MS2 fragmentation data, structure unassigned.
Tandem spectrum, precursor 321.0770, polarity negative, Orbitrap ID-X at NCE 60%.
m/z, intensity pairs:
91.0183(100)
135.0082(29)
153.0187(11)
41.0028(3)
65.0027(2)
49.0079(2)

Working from [M-H]-: M = 321.0770 + 1.0073 = 322.0843 Da.
The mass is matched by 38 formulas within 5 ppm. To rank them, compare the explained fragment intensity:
C19H14O5 +0.5 ppm, 100%
C16H15FO6 -3.1 ppm, 100%
C14H14F4O4 +4.5 ppm, 100%
Coverage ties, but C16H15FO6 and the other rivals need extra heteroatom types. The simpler C19H14O5 is right (+0.5 ppm; RDBE 13).
Fragment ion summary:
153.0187 C7H5O4-, loss of C12H8O
135.0082 C7H3O3-, loss of C12H10O2
91.0183 C6H3O-, loss of C13H10O4
41.0028 C2HO-, loss of C17H12O4
Fragment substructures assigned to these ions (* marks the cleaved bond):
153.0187 *OC(=O)c1ccc(O)cc1O
135.0082 *C(=O)c1ccc(O)cc1O
Answer: C19H14O5, O=C(COC(=O)c1ccc(O)cc1O)c1ccc2ccccc2c1
